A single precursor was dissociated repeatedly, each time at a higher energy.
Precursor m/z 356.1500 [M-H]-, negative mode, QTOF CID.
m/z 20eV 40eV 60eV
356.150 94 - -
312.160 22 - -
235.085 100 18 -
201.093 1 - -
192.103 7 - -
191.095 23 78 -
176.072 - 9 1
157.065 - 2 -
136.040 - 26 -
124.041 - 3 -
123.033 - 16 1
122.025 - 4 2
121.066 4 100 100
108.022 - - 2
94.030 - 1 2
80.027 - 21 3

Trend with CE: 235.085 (C12H13NO4-) dominant early, 121.066 (C8H9O-) dominant late.
1. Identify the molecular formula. C20H23NO5
2. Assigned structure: Cc1ccc(OCc2ccc(C(=O)N3CCCC(C(=O)O)C3)o2)c(C)c1
3. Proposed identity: 1-{5-[(2,4-dimethylphenoxy)methyl]furan-2-carbonyl}piperidine-3-carboxylic acid
